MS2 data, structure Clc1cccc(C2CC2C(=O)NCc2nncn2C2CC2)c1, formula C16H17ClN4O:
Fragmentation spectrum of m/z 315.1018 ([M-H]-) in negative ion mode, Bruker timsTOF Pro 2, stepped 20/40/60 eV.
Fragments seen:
[81.0456]=5; [97.0518]=4; [98.0360]=2; [125.0168]=2; [177.0114]=4; [179.0269]=2; [194.0373]=10; [206.0376]=4; [234.0691]=20; [275.0711]=80; [315.1018]=100
CCS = 179.7
